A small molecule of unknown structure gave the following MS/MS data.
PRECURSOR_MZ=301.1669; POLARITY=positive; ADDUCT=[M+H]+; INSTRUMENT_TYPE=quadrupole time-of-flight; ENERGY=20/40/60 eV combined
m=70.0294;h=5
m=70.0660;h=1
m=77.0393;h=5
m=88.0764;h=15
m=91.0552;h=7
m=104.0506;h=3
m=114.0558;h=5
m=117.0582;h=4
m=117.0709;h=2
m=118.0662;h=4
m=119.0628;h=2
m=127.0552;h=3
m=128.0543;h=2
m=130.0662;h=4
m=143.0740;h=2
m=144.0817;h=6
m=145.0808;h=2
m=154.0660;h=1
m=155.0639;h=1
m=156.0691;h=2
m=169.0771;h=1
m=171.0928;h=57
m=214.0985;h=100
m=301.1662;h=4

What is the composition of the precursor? C16H21N4O2+
Main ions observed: 214.0985 C12H12N3O+, 171.0928 C11H11N2+, 114.0558 C5H8NO2+, 88.0764 C4H10NO+, 77.0393 C6H5+, 70.0294 C3H4NO+
What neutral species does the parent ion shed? C4H9NO (morpholine) to 214.0985
Which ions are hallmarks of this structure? 77.0393 = phenyl
Empirical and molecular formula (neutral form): C16H20N4O2
Which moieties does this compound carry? urea; benzene ring; morpholine; pyrazole
Structure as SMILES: O=C(NCCc1ccn(-c2ccccc2)n1)N1CCOCC1
